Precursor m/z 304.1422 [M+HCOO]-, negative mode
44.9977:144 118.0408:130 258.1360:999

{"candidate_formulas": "C10H18FN5O2 (-1.8 ppm), C13H17N5O (+2.7 ppm), C13H25NS2 (+4.5 ppm); 5 CHNOPSFCl formulas within 5 ppm", "formula": "C13H17N5O", "fragments": "258.1360 C13H16N5O-, 118.0408 C6H4N3-", "groups": "amide; secondary amine; piperidine; imidazole; pyrimidine", "smiles": "CC1NCCCC1NC(=O)c1cnc2nccn2c1", "instrument": "Orbitrap ID-X", "collision_energy": "20% (normalized)"}
